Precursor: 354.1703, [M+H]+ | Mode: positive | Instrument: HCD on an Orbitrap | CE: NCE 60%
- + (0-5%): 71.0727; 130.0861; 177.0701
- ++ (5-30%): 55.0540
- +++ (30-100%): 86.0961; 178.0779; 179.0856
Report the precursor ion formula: C21H24NO4+. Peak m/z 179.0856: C14H11+. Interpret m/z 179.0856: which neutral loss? C7H13NO4. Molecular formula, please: C21H23NO4. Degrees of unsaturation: 11. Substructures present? carboxylic acid, carbamate, benzene ring. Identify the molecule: Fmoc-N-Me-Val-OH. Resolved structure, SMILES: CC(C)C(C(=O)O)N(C)C(=O)OCC1c2ccccc2-c2ccccc21.
